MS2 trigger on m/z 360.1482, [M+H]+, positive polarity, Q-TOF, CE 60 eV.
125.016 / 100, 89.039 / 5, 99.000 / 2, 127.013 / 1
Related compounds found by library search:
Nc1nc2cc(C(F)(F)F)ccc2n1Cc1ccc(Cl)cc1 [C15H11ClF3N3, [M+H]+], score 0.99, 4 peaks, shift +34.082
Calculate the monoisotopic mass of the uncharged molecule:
359.1401
Candidate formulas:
C14H25ClF3N3S (-0.2 ppm), C19H22ClN3O2 (+2.4 ppm), C13H24ClF2N3O4 (-3.9 ppm), C9H19F6N5O3 (+4.8 ppm), C14H22FN5O3S (-5.1 ppm); 69 CHNOPSFCl formulas within 10 ppm
Which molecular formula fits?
C19H22ClN3O2
Putative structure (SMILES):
Clc1ccccc1Cn1cc(C(=O)N(C)C2CCNCC2)ccc1=O
